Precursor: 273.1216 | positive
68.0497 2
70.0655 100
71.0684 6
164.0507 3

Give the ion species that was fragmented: [M+H]+. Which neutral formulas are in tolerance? C13H15F3N2O (+2.5 ppm), C13H18F2N2S (-5.7 ppm), C6H12F4N8 (+8.2 ppm), C10H16N4O5 (+8.3 ppm); 27 CHNOPSFCl formulas within 10 ppm. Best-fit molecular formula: C13H15F3N2O. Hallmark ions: 70.0655 = pyrrolinium (proline/pyrrolidine immonium). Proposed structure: O=C(Nc1cccc(CC(F)(F)F)c1)C1CCCN1. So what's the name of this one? N-[3-(2,2,2-trifluoroethyl)phenyl]pyrrolidine-2-carboxamide. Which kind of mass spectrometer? Bruker timsTOF Pro 2. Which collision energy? 40 eV. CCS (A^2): 158.7.
